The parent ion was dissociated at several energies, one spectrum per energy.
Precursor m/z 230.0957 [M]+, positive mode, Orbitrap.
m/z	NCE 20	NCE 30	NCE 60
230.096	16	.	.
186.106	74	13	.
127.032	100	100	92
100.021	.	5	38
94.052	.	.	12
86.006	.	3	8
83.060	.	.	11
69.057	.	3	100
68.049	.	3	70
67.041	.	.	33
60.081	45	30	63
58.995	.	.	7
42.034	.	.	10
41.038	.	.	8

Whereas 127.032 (C5H7N2S+) is the most intense fragment under gentle conditions, 69.057 (C4H7N+) prevails under harsh ones.
Molecular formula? C9H16N3O2S+
Ontology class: Organic acids and derivatives > Carboxylic acids and derivatives > Amino acids, peptides, and analogues
Can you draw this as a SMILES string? C[N+](C)(C)C(Cc1c[nH]c(=S)[nH]1)C(=O)O
Proposed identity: trimethyl-[(2S)-1-oxidanyl-1-oxidanylidene-3-(2-sulfanylidene-1,3-dihydroimidazol-4-yl)propan-2-yl]azanium
Known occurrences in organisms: Caenorhabditis elegans
